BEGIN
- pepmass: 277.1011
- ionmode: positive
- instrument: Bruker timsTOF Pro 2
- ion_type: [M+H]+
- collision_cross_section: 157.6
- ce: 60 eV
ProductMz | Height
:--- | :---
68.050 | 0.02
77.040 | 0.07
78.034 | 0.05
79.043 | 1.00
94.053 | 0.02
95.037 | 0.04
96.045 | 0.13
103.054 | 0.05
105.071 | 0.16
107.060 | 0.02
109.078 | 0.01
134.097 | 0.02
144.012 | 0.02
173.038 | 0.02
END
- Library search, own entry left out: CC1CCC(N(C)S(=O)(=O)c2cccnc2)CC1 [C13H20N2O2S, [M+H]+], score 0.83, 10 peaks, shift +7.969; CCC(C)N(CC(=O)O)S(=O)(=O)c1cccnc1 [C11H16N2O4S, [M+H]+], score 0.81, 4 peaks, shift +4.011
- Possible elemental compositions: C9H19F2O5P (0.0 ppm), C14H13F5 (+0.3 ppm), C9H19F3N2S2 (-1.3 ppm), C14H16N2O2S (+2.1 ppm), C8H16ClF3N4O (-9.6 ppm); 35 CHNOPSFCl formulas within 10 ppm
- Formula: C14H16N2O2S
- Substructures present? sulfonamide, benzene ring, pyridine
- Give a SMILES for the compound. CC(c1ccccc1)N(C)S(=O)(=O)c1cccnc1
